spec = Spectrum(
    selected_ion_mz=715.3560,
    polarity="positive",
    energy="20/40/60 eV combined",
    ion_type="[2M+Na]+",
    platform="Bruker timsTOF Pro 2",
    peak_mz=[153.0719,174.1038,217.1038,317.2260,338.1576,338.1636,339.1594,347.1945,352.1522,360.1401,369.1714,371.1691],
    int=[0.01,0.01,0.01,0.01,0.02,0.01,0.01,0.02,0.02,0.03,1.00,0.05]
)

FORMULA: C18H26N4OS
PRECURSOR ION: C36H52N8NaO2S2+
SMILES: CC(NC(=O)N1CCCc2c(cnn2C)C1)c1cc(C)c(CC)s1
